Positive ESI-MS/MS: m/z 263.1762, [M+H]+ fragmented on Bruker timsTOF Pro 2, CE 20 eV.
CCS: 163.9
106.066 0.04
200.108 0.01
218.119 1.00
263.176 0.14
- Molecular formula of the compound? C15H22N2O2
- Top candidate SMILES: CCNCc1ccccc1NC(=O)C1CCOCC1
